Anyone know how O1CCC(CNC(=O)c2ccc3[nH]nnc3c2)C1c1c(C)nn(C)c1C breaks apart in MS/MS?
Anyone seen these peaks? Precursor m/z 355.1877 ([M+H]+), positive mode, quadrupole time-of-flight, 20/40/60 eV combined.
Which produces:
83.050,864
111.092,333
118.030,396
146.036,425
165.140,195
181.135,777
193.135,588
245.104,999
CCS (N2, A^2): 180.4
